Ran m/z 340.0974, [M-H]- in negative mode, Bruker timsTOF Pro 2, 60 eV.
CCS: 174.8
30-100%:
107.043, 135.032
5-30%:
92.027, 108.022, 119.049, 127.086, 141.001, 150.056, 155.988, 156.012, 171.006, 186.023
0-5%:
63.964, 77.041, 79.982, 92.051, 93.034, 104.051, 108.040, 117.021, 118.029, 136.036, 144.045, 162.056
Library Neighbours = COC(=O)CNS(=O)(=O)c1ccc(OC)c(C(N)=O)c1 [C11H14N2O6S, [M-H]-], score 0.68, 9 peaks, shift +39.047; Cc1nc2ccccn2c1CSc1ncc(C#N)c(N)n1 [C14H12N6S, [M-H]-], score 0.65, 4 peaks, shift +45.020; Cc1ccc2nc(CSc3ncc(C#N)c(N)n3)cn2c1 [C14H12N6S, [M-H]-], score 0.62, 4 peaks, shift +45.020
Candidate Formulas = C14H19N3O5S (+0.4 ppm), C10H20F5N3S2 (+8.2 ppm), C11H23N3O5S2 (-9.5 ppm); 77 CHNOPSFCl formulas within 10 ppm
Formula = C14H19N3O5S
Fragments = 186.023 C7H8NO3S-, 156.012 C6H6NO2S-, 150.056 C8H8NO2-, 141.001 C6H5O2S-, 135.032 C7H5NO2-, 127.086 C6H11N2O-, 119.049 C8H7O-, 79.982 H2NO2S-
Groups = amide, lactam, methoxy, sulfonamide, benzene ring
Smiles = COc1ccc(S(=O)(=O)NC2CCCCNC2=O)cc1C(N)=O
Name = 2-methoxy-5-[(2-oxoazepan-3-yl)sulfamoyl]benzamide
